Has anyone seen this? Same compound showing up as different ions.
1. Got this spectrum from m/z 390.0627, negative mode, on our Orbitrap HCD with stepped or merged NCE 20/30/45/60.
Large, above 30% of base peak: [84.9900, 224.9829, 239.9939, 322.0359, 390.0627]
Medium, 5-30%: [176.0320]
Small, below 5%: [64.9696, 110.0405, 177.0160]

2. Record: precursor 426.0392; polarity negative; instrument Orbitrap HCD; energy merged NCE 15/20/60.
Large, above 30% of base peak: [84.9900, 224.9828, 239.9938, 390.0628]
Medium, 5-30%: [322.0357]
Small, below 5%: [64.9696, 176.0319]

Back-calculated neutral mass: 391.0700 from 390.0627 as [M-H]-; 391.0698 from 426.0392 as [M+Cl]-.
Which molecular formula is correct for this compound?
C16H16F3NO5S
Peak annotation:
from the [M+Cl]- precursor, 390.0628 C16H15F3NO5S-; 84.9900 CF3O-; 64.9696 HO2S-
Structure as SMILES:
O=S(=O)(NCC(O)(c1ccco1)C1CC1)c1ccc(OC(F)(F)F)cc1
